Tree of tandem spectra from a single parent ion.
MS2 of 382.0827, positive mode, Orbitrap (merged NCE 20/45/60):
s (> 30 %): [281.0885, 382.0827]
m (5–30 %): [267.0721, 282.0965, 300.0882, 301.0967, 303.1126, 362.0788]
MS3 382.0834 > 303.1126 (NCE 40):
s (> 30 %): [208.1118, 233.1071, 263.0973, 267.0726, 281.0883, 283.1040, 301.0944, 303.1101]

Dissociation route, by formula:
C17H15F3N3O2S+ -(HNO2S)-> C17H14F3N2+
Q: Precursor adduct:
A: [M+H]+
Q: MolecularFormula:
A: C17H14F3N3O2S
Q: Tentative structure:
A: Cc1ccc(-c2cc(C(F)(F)F)nn2-c2ccc(S(N)(=O)=O)cc2)cc1
Q: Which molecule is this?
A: celecoxib
